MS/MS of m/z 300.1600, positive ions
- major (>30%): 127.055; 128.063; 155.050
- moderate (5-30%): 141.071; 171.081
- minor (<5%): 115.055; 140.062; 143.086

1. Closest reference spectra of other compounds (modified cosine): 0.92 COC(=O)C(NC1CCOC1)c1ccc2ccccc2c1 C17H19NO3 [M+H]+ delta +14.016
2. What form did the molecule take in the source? [M+H]+
3. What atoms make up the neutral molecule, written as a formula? C18H21NO3
4. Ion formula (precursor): C18H22NO3+
5. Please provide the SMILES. c12ccccc1cc(C(NC1CCOCC1)C(=O)OC)cc2
6. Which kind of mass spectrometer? Bruker timsTOF Pro 2
7. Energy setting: 60 eV
8. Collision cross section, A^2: 174.5
